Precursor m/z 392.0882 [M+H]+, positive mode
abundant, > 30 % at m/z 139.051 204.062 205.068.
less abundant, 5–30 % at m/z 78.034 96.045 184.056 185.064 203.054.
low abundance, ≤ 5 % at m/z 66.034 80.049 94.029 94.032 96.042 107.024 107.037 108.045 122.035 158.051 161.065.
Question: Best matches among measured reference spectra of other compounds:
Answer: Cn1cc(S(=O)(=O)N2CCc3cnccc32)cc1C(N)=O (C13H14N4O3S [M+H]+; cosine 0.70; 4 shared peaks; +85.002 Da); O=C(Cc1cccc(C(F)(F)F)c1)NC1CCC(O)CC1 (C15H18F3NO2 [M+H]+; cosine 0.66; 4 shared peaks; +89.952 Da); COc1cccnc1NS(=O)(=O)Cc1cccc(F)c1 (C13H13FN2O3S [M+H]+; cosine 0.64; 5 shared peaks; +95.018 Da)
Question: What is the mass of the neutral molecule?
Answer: 391.0802
Question: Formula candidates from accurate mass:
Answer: C18H15F2N3O3S (+1.8 ppm), C17H20ClF2NO3S (-2.9 ppm), C10H11F6N7O3 (-4.7 ppm), C11H18N7O5PS (-4.7 ppm); 169 CHNOPSFCl formulas within 10 ppm
Question: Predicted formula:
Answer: C18H15F2N3O3S
Question: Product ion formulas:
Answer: 204.062 C12H8F2N+; 184.056 C12H7FN+
Question: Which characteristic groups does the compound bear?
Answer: amide, aniline nitrogen, sulfonamide, benzene ring, aryl fluoride
Question: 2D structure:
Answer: Cn1cc(S(=O)(=O)Nc2ccc(F)cc2-c2ccc(F)cc2)cc1C(N)=O
Question: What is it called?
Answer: 4-({4',5-difluoro-[1,1'-biphenyl]-2-yl}sulfamoyl)-1-methyl-1H-pyrrole-2-carboxamide
Question: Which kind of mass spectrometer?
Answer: Bruker timsTOF Pro 2
Question: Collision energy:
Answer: 60 eV
Question: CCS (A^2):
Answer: 179.3
